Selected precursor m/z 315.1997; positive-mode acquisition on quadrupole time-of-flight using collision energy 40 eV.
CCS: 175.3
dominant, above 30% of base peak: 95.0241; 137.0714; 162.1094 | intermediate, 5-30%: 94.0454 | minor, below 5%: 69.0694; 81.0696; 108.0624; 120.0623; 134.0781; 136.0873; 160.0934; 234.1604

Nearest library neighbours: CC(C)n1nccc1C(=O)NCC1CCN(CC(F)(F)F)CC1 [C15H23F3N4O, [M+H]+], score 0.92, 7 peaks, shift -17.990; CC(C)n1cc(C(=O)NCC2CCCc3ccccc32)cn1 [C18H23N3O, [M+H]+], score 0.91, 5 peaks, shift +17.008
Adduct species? [M+H]+
Monoisotopic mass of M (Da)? 314.1918
Which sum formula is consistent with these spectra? C15H24F2N4O
Precursor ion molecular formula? C15H25F2N4O+
Structure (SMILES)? CC(C)n1ccc(C(=O)NCC2CCN(CC(F)F)CC2)n1
